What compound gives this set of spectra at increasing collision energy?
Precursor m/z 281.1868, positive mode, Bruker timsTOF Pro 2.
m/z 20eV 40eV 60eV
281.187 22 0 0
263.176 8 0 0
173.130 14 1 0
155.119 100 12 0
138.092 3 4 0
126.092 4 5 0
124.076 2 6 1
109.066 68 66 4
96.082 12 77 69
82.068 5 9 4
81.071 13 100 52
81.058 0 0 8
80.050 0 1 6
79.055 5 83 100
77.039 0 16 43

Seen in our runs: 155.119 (C8H15N2O+) tops the low-energy scan, 79.055 (C6H7+) tops the high-energy scan.
Adduct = [M+H]+
Formula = C15H24N2O3
Smiles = N(C)C(=O)CC1(O)CCCN(C(=O)C(C)=C2CCC2)C1
